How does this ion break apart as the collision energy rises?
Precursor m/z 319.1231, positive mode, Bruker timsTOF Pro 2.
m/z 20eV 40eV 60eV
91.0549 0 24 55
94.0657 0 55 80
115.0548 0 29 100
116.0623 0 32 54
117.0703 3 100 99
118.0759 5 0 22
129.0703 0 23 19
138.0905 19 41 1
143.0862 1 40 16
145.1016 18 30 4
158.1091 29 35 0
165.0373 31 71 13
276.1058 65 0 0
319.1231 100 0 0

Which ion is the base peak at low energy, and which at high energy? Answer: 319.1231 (C15H19N4O2S+) and 115.0548 (C9H7+), respectively.
Adduct: [M+H]+
Fragments: 165.0373 C9H9OS+; 117.0703 C9H9+; 116.0623 C9H8+; 115.0548 C9H7+; 91.0549 C7H7+
Formula: C15H18N4O2S
Smiles: c1(C(C)S(=O)(=O)c2ccc3c(c2)CCC3)nnnn1C1CC1
Name: 1-cyclopropyl-5-[1-(2,3-dihydro-1H-indene-5-sulfonyl)ethyl]-1H-1,2,3,4-tetrazole
